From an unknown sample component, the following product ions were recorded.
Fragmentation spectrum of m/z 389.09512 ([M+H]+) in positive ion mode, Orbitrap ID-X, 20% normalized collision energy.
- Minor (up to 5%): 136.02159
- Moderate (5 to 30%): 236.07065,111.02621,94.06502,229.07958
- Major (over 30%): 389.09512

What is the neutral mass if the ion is [M+H]+? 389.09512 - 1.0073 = 388.0878 Da.
Candidates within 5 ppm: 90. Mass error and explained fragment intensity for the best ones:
C12H14F2N8O3S +0.2 ppm, 100%
C22H16N2O3S -0.8 ppm, 100%
C14H20N4O5S2 +0.9 ppm, 100%
C22H16N2O3S or C14H20N4O5S2? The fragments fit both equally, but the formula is C22H16N2O3S (-0.8 ppm, RDBE 16).
Which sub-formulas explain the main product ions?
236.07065 C15H10NO2+, loss of C7H7NOS
229.07958 C13H13N2S+, loss of C9H4O3
94.06502 C6H8N+, loss of C16H9NO3S
The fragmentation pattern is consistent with O=C1c2ccccc2C2(O)N(c3ccccc3)C(=S)N(c3ccccc3)C12O, formula C22H16N2O3S.
